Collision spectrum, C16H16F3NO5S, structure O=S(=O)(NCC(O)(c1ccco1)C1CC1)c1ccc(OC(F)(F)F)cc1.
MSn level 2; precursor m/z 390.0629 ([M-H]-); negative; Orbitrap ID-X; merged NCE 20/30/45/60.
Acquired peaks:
64.970 / 4, 84.990 / 100, 110.040 / 3, 176.032 / 6, 177.016 / 3, 224.983 / 75, 239.994 / 70, 322.036 / 31, 390.063 / 83
